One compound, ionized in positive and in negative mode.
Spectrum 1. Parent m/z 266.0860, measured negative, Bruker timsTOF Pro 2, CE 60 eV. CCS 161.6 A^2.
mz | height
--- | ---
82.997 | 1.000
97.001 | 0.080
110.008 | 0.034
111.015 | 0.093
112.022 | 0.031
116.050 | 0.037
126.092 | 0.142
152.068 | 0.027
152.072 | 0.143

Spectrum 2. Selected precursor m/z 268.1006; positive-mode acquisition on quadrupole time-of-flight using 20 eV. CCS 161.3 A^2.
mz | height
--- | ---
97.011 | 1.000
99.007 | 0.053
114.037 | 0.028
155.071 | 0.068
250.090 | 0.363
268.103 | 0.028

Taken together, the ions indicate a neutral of 267.0933 from 266.0860 as [M-H]-, 267.0933 from 268.1006 as [M+H]+.
1. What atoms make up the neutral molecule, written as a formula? C13H17NO3S
2. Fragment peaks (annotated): from the [M-H]- precursor, 152.072 C8H10NO2-; 126.092 C7H12NO-; 111.015 C5H5NS-; 110.008 C5H4NS-; 82.997 C4H3S-
3. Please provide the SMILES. O=C(O)C1CCCC(C(=O)NCc2ccsc2)C1
4. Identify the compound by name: 3-{[(thiophen-3-yl)methyl]carbamoyl}cyclohexane-1-carboxylic acid
